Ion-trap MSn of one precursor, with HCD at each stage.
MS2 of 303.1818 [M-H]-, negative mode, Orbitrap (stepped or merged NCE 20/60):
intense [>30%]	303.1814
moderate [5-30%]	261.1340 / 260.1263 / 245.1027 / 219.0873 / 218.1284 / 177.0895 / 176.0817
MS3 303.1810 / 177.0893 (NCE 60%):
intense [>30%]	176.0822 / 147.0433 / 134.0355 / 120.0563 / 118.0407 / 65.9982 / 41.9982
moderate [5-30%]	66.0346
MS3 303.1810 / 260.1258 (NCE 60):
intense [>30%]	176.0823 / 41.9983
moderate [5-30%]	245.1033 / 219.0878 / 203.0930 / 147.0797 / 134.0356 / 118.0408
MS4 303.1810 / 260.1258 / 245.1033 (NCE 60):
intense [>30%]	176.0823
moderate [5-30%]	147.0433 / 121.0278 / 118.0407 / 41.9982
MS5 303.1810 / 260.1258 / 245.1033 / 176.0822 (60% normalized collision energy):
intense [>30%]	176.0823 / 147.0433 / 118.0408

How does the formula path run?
C16H23N4O2-, minus C3H7 gives C13H16N4O2-, minus CH3 gives C12H13N4O2-
Molecular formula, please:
C16H24N4O2
Canonical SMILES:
n1(CCC)c(=O)n(CCC)c(=O)c2[nH]c(C3CCCC3)nc21
